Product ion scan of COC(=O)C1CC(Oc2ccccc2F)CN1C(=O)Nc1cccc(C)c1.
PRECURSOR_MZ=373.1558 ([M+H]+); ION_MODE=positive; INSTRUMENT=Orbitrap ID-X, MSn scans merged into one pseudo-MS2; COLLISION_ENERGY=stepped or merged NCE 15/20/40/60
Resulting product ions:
TALL [over 30%]: 68.0493; 76.0392; 163.0553; 180.0818; 238.0875; 240.1030. MEDIUM [5 to 30%]: 67.0415; 69.0571; 82.0650; 115.0541; 126.0548; 128.0705; 143.0490; 373.1563. SHORT [up to 5%]: 55.0542; 83.0728; 89.0384; 100.0756; 201.1021; 313.1348.
